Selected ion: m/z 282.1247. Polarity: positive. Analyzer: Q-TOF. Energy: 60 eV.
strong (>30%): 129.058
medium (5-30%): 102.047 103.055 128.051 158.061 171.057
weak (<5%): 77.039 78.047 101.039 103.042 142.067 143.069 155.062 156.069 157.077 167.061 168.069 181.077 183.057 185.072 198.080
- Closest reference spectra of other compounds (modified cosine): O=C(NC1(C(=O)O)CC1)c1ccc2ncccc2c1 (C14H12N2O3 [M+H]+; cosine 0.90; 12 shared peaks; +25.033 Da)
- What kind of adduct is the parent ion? [M+H]+
- MolecularFormula: C16H15N3O2
- Which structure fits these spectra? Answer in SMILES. Cc1cc(CN(C)C(=O)c2cccc3ncccc23)no1
